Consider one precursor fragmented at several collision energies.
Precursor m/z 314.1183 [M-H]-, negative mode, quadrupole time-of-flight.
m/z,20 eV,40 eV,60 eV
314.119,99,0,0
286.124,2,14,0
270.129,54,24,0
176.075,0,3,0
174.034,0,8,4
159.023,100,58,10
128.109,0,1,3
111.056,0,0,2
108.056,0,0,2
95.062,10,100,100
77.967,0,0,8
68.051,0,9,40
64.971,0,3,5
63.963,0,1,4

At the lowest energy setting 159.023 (C5H7N2O2S-) is the base peak; at the highest, 95.062 (C5H7N2-) is.
Formula: C13H21N3O4S
Smiles: Cc1cnn(C)c1S(=O)(=O)N1CCCCCCC1C(=O)O
